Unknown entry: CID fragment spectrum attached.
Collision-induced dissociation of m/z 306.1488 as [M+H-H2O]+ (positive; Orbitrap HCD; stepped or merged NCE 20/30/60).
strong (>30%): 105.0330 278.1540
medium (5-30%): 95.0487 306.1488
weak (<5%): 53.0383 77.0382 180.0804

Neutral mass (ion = [M+H-H2O]+): 306.1488 + 17.0033 = 323.1521 Da.
We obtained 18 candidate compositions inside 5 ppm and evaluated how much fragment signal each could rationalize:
C20H21NO3 -0.2 ppm, 100%
C10H19F2N7O3 +1.1 ppm, 100%
C14H22N5O2P +3.0 ppm, 100%
Rather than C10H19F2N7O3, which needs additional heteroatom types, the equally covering C20H21NO3 is selected (-0.2 ppm, RDBE 11).
What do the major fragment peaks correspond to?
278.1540 C19H20NO+, loss of carbon monoxide (CO)
105.0330 C7H5O+, loss of C13H15NO; benzoyl
95.0487 C6H7O+, loss of C14H13NO
Q: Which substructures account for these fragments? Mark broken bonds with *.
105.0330 *C(=O)c1ccccc1
95.0487 *OC1(*)CCCCC1
Name: 1-(anilinocarbonyl)cyclohexyl benzoate; Formula: C20H21NO3; SMILES: O=C(OC1(C(=O)Nc2ccccc2)CCCCC1)c1ccccc1
